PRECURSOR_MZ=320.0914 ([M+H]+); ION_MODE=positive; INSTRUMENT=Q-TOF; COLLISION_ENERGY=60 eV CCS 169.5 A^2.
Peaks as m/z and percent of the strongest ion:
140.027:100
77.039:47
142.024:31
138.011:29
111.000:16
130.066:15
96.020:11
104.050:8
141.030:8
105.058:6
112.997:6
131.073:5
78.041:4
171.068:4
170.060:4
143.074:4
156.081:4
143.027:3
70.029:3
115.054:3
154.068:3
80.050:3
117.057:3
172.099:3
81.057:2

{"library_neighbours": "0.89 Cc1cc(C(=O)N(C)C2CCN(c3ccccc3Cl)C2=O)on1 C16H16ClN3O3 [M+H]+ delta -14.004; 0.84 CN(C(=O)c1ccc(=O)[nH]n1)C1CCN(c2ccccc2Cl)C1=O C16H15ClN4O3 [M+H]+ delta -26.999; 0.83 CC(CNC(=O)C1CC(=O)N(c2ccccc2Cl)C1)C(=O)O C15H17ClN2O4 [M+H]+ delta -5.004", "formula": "C14H14ClN5O2", "diagnostic_ions": "77.039 = phenyl", "groups": "amide, lactam, benzene ring, aryl chloride", "smiles": "CN(C(=O)c1c[nH]nn1)C1CCN(c2ccccc2Cl)C1=O"}
